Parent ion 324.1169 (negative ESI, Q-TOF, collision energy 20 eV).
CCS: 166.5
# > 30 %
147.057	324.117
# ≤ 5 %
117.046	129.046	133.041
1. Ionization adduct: [M-H]-
2. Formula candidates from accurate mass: C15H17F2N3O3 (+1.2 ppm), C10H15N9O4 (-1.6 ppm), C13H16F5N3O (+8.7 ppm); 47 CHNOPSFCl formulas within 10 ppm
3. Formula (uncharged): C15H17F2N3O3
4. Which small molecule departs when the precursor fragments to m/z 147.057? C7H9F2NO2
5. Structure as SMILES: O=C1CN(C(=O)CN2CC(F)(F)CC2CO)c2ccccc2N1
